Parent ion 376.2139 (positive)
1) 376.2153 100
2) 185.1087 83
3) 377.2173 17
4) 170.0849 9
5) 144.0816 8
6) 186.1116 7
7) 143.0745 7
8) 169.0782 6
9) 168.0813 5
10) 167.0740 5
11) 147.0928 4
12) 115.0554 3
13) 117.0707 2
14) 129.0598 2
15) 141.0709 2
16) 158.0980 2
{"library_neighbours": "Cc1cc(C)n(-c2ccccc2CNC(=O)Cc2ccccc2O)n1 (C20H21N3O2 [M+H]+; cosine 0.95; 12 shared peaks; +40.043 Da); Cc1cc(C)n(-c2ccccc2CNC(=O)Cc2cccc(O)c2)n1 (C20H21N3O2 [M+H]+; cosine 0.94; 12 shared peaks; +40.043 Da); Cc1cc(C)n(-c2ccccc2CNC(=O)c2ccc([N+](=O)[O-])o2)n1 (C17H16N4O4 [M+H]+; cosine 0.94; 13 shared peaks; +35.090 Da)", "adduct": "[M+H]+", "formula": "C22H25N5O", "precursor_ion": "C22H26N5O+", "smiles": "Cc1cc(C)n(-c2ccccc2CNC(=O)c2cc(N3CCCC3)ccn2)n1", "instrument": "Bruker timsTOF Pro 2", "collision_energy": "stepped 20/40/60 eV", "ccs": "193.7"}
